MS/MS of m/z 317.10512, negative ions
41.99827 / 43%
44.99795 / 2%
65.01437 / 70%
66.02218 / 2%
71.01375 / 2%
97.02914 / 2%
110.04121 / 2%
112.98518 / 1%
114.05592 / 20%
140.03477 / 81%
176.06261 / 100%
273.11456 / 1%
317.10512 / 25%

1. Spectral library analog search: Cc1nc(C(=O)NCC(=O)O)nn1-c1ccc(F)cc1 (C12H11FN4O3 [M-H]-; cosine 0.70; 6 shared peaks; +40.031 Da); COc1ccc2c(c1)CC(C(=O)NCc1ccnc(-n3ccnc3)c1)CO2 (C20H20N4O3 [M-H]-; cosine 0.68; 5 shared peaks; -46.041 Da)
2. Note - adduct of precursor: [M-H]-
3. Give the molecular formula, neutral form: C15H15FN4O3
4. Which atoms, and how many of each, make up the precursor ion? C15H14FN4O3-
5. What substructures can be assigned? carboxylic acid, urea, benzene ring, pyrazole, aryl fluoride
6. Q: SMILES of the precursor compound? n1(-c2ccc(F)cc2)nccc1NC(=O)NC1CC(C(=O)O)C1
7. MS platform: Orbitrap ID-X, MSn scans merged into one pseudo-MS2
8. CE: NCE 20/30/40/60 merged
